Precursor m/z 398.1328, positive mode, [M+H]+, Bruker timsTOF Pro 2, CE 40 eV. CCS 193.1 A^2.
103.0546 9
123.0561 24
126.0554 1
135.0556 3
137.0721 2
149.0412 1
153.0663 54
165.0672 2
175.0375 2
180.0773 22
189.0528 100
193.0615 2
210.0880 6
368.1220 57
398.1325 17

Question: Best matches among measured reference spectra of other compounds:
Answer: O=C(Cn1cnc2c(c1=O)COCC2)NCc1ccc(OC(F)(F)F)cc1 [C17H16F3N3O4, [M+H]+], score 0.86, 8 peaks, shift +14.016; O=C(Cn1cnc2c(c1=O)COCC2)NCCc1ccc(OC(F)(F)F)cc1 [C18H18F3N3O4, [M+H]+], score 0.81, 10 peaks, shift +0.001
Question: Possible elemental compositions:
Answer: C18H18F3N3O4 (+1.5 ppm), C11H24FNO13 (+5.9 ppm), C14H25Cl2N5O4 (-7.1 ppm), C19H24ClNO6 (-9.3 ppm); 147 CHNOPSFCl formulas within 10 ppm
Question: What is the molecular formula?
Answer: C18H18F3N3O4
Question: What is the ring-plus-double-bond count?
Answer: 10
Question: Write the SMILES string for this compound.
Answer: CC(NC(=O)Cn1cnc2c(c1=O)COCC2)c1ccc(OC(F)(F)F)cc1
